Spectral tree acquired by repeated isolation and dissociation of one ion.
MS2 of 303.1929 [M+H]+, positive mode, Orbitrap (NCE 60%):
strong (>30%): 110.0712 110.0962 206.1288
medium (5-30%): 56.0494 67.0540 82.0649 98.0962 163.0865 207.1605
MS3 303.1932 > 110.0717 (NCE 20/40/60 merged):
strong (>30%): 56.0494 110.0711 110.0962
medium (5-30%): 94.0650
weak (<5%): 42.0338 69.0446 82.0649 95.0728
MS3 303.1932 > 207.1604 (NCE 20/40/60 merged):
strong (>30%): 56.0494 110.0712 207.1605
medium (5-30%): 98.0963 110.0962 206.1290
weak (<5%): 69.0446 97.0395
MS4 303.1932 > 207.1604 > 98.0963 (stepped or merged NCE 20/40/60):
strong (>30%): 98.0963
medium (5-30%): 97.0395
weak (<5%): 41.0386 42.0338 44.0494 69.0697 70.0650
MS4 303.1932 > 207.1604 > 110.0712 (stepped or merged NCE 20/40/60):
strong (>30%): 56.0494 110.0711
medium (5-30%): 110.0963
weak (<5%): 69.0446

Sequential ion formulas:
C15H23N6O+ -(C10H15N3O)-> C5H8N3+
C15H23N6O+ -(C4H4N2O)-> C11H19N4+ -(C5H7N3)-> C6H12N+
C15H23N6O+ -(C4H4N2O)-> C11H19N4+ -(C6H11N)-> C5H8N3+
1. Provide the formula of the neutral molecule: C15H22N6O
2. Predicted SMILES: Cc1nnc(CN2CCC(COc3ncccn3)CC2)n1C
